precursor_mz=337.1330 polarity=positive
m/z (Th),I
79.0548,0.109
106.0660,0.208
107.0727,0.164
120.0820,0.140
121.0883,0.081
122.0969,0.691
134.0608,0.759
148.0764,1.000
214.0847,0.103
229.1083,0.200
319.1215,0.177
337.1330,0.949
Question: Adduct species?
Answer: [M+H]+
Question: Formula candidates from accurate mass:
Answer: C15H20N4O3S (+0.3 ppm), C12H24ClF3N2OS (+2.2 ppm), C12H21FN4O4S (-3.1 ppm), C16H21N2O4P (+5.4 ppm), C13H22F5O2P (-6.1 ppm); 63 CHNOPSFCl formulas within 10 ppm
Question: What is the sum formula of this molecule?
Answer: C15H20N4O3S
Question: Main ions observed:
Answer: 148.0764 C9H10NO+, 134.0608 C8H8NO+, 122.0969 C8H12N+
Question: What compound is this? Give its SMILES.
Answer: CN(C)c1ccc(C(=O)Nc2ccn(CCS(C)(=O)=O)n2)cc1
Question: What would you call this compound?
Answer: 4-(dimethylamino)-N-[1-(2-methanesulfonylethyl)-1H-pyrazol-3-yl]benzamide
Question: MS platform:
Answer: Bruker timsTOF Pro 2
Question: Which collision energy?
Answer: 20/40/60 eV combined
Question: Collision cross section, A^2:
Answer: 169.5
